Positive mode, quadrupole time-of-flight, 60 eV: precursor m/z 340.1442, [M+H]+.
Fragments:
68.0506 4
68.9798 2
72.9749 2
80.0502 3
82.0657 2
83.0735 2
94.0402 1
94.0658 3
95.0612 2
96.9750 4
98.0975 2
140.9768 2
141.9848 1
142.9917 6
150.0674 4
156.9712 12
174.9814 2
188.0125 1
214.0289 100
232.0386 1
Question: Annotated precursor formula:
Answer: C14H22N5O3S+
Question: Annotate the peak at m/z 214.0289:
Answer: C7H8N3O3S+
Question: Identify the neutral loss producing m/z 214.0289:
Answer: C7H14N2
Question: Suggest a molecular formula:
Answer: C14H21N5O3S
Question: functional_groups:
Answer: amide, tertiary amine, sulfonamide, piperidine, pyrrolidine, pyrazole
Question: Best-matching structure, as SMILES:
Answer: c12cc(C(=O)N3CC4C(C3)C4N(C)C)nn1CCN(C)S2(=O)=O
